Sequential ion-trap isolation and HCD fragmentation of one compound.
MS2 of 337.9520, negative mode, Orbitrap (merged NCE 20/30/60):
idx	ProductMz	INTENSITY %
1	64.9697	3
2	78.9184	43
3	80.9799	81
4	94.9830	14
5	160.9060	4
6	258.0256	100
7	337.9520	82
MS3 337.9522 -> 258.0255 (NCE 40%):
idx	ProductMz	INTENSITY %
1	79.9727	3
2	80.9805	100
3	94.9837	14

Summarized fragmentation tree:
C10H13BrNO3S2- -(BrH)-> C10H12NO3S2-
ADDUCT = [M-H]-
FORMULA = C10H14BrNO3S2
SMILES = O=S(=O)(NCC1CCOCC1)c1ccc(Br)s1
